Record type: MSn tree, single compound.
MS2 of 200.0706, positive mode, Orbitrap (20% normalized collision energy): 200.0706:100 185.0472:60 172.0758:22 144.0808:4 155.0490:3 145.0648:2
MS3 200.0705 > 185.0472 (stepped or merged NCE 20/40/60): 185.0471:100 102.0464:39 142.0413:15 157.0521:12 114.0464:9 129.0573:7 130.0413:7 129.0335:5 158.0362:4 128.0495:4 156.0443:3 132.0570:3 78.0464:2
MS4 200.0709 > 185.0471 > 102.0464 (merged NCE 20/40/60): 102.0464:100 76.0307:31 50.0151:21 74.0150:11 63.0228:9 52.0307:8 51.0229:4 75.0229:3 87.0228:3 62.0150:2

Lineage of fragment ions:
C12H10NO2+ -(CH3)-> C11H7NO2+
What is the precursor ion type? [M+H-H2O]+
Give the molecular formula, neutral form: C12H11NO3
What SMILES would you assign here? COc1ccccc1-c1c[nH]cc1C(=O)O
